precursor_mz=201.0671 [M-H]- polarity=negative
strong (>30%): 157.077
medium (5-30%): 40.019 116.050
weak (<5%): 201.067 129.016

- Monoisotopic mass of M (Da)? 202.0742
- Possible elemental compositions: C11H10N2O2 (+0.7 ppm), C8H14ClF3 (+3.8 ppm), C8H11FN2O3 (-4.9 ppm), C6H11ClN6 (+5.0 ppm); 5 CHNOPSFCl formulas within 5 ppm
- Molecular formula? C11H10N2O2
- Fragment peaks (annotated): 157.077 C10H9N2-
- Observed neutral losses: CO2 (carbon dioxide) to 157.077
- Suggested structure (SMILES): Cc1ccccc1-c1cc(C(=O)O)[nH]n1
- Instrument: Orbitrap ID-X
- CE: NCE 20%
